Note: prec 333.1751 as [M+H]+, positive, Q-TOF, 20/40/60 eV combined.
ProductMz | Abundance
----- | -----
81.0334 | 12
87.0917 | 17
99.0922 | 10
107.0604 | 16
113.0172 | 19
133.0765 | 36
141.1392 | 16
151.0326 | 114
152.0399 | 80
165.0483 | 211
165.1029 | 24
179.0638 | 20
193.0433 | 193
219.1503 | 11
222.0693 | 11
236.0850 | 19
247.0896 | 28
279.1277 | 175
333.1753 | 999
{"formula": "C17H24N4OS", "smiles": "Cc1cn2c(CCC(=O)N3CCN(CC4CC4)CC3)csc2n1"}
